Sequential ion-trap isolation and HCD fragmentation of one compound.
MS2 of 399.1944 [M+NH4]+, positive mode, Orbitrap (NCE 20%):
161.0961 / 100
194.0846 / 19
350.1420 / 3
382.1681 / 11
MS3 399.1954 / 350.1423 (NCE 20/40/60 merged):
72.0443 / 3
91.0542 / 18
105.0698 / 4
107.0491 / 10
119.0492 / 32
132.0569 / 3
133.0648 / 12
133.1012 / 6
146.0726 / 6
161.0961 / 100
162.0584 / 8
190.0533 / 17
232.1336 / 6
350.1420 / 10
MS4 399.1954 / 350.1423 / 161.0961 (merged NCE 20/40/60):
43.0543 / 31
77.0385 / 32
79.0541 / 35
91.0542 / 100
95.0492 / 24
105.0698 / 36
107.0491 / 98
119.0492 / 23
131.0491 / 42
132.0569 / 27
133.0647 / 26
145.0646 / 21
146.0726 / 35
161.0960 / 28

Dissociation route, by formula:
C19H31N2O5S+, minus CH7NO gives C18H24NO4S+, minus C7H11NO3S gives C11H13O+
Identify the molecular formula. C19H27NO5S. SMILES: COCCN(C(=O)C1CC(C)(C)Oc2ccccc21)C1CCS(=O)(=O)C1.
